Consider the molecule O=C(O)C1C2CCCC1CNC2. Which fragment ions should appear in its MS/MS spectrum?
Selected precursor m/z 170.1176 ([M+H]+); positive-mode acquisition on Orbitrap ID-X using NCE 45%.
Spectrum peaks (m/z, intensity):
strong (>30%): 170.117 [C9H16NO2+] 152.107 [C9H14NO+] 124.112 [C8H14N+] 95.085 [C7H11+] 56.049 [C3H6N+]
medium (5-30%): 107.085 [C8H11+] 134.096 [C9H12N+] 79.054 [C6H7+]
